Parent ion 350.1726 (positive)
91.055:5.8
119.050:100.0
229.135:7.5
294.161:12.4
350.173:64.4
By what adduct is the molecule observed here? [M+H]+
Monoisotopic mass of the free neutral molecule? 349.1651
Formulas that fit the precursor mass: C18H19N7O (+0.6 ppm), C15H28FN3OS2 (-1.3 ppm), C10H23N9O3S (+2.5 ppm), C10H20FN9O4 (+8.9 ppm), C16H26F2NO3P (+10.0 ppm); 51 CHNOPSFCl formulas within 10 ppm
Molecular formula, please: C18H19N7O
Which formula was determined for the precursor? C18H20N7O+
Deduced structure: Cc1ccccc1C(=O)N1CC2CC(Nc3ccc4nnnn4n3)C2C1
Compound: 3-(2-methylbenzoyl)-N-{[1,2,3,4]tetrazolo[1,5-b]pyridazin-6-yl}-3-azabicyclo[3.2.0]heptan-6-amine
Instrument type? Bruker timsTOF Pro 2
Which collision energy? 20 eV
Collision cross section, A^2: 179.3
